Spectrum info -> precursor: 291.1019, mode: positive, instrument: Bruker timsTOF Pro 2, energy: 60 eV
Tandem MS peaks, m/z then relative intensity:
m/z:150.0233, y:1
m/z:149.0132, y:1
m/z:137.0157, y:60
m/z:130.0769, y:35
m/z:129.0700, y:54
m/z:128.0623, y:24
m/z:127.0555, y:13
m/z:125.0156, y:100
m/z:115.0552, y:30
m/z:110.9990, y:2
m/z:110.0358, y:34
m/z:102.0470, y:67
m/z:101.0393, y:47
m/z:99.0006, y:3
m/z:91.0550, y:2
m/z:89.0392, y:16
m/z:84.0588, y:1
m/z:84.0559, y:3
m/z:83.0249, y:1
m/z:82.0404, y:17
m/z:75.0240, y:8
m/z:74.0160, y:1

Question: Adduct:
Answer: [M+H]+
Question: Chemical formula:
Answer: C14H15ClN4O
Question: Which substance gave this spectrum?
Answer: 3-[1-(4-chlorophenyl)cyclobutyl]-1-(1H-pyrazol-4-yl)urea
Question: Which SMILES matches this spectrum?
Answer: O=C(Nc1cn[nH]c1)NC1(c2ccc(Cl)cc2)CCC1
